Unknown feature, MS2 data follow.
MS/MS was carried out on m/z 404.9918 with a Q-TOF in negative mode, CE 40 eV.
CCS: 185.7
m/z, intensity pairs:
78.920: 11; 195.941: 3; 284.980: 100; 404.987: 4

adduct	[M-H]-
precursor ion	C17H14BrN2O3S-
formula	C17H15BrN2O3S
rdbe	11
groups	sulfonamide; benzene ring; pyridine; aryl bromide
smiles	CCOc1cc(S(=O)(=O)Nc2cnc3ccccc3c2)ccc1Br
